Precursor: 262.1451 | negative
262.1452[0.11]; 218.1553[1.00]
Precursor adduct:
[M-H]-
Which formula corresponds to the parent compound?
C15H21NO3
Top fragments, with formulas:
218.1553 C14H20NO-
Structural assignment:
CC=CCC1CCCN(Cc2ccc(C(=O)O)o2)C1
Instrument:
Bruker timsTOF Pro 2
Collision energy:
20 eV
CCS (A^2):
171.2
